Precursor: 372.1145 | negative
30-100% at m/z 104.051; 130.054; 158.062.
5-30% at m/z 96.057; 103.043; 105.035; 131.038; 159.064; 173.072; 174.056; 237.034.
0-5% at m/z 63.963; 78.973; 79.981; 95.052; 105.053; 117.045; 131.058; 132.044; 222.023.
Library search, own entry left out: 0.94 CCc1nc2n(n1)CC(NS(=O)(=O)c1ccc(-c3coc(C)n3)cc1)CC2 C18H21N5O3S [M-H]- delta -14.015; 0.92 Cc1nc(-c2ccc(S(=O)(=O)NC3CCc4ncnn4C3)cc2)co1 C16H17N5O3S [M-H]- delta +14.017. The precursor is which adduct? [M-H]-. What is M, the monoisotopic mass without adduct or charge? 373.1209. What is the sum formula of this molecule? C17H19N5O3S. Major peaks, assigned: 237.034 C10H9N2O3S-, 222.023 C10H8NO3S-, 158.062 C10H8NO-, 96.057 C4H6N3-, 79.981 H2NO2S-, 78.973 HNO2S-, 63.963 O2S-. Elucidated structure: Cc1nc2n(n1)CC(NS(=O)(=O)c1ccc(-c3coc(C)n3)cc1)CC2. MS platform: Bruker timsTOF Pro 2. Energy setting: 60 eV. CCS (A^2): 196.4.
